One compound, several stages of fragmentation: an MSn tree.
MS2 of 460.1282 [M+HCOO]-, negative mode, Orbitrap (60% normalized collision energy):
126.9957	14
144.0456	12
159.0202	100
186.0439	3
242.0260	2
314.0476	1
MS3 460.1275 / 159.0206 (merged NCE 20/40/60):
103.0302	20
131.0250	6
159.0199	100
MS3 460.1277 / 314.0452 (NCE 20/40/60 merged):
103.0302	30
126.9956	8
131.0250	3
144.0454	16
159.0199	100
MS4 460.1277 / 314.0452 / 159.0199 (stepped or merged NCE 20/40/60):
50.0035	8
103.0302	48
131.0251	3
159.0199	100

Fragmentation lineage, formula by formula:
C22H23ClN3O6-, minus C14H20ClNO4 gives C8H3N2O2-
Elemental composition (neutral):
C21H22ClN3O4
Proposed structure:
c1ccc(OC(C)C(=O)Nc2ccc3onc(CN4CCOCC4)c3c2)c(Cl)c1
